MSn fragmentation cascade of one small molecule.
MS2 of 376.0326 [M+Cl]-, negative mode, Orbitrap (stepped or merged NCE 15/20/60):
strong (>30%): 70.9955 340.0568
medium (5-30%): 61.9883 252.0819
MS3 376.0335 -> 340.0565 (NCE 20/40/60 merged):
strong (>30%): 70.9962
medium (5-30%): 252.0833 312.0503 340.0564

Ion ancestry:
C17H12ClFN3O2S- -(ClH)-> C17H11FN3O2S-
FORMULA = C17H12FN3O2S
SMILES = Cc1nnsc1C(=O)Nc1ccc(C(=O)c2ccc(F)cc2)cc1
